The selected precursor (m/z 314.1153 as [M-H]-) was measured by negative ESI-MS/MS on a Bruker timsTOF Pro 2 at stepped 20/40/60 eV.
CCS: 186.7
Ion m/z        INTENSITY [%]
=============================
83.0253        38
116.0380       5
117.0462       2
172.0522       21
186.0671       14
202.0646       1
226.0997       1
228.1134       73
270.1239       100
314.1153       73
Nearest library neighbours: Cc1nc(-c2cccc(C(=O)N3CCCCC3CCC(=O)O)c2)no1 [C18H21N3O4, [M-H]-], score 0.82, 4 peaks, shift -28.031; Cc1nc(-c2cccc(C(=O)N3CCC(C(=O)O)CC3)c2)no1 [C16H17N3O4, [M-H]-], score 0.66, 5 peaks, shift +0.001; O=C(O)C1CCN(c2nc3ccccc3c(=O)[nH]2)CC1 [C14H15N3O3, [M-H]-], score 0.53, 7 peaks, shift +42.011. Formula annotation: C16H17N3O4. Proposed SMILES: Cc1nc(-c2cccc(C(=O)N3CCCC(C(=O)O)C3)c2)no1.
